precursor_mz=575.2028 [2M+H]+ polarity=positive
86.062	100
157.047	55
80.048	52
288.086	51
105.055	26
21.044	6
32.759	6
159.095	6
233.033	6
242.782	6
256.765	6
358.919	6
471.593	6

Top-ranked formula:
C13H15F2NO4
Interpreted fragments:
80.048 C5H6N+
Structure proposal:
CC(CNC(=O)Cc1ccc(OC(F)F)cc1)C(=O)O
Compound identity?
3-{2-[4-(difluoromethoxy)phenyl]acetamido}-2-methylpropanoic acid
Which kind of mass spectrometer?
Bruker timsTOF Pro 2
Energy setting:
60 eV
CCS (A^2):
220.5
